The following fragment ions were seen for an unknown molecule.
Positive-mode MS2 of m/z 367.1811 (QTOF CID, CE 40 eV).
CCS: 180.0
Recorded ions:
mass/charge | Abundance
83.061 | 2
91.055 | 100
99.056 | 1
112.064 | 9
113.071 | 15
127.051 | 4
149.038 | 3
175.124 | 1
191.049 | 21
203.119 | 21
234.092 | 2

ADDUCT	[M+H]+
FORMULA	C17H26N4O3S
SMILES	CS(=O)(=O)N1CCN(C(=O)N2CCN(Cc3ccccc3)CC2)CC1
